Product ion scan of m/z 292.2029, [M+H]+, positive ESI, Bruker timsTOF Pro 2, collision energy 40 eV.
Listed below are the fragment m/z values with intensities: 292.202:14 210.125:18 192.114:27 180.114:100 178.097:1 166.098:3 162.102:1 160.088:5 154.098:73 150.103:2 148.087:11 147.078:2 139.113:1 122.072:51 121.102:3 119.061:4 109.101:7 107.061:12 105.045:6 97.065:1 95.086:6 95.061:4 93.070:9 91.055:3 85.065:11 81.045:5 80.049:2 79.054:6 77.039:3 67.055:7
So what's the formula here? C16H25N3O2
Inferred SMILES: C(OC)c1nc(C)cc(NC2CCOC3(CCCC3)C2)n1
